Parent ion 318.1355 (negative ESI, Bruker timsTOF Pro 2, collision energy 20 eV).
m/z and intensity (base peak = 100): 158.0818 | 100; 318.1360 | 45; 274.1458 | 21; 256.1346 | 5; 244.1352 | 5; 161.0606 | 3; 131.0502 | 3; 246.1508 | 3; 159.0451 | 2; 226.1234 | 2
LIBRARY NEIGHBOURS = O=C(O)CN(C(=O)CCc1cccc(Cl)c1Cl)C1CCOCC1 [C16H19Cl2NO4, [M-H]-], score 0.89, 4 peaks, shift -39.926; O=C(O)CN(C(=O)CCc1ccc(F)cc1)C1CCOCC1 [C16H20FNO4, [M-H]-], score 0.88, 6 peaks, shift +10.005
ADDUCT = [M-H]-
NEUTRAL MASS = 319.1420
CANDIDATE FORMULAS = C17H21NO5 (+2.5 ppm), C15H23F2NO2S (+3.2 ppm), C12H22ClF4N3 (-3.3 ppm), C7H23Cl2N9O (+7.9 ppm); 32 CHNOPSFCl formulas within 10 ppm
FORMULA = C17H21NO5
FRAGMENTS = 274.1458 C16H20NO3-; 256.1346 C16H18NO2-; 158.0818 C7H12NO3-
RDBE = 8
SMILES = O=C(O)CN(C(=O)CC1OCc2ccccc21)C1CCOCC1
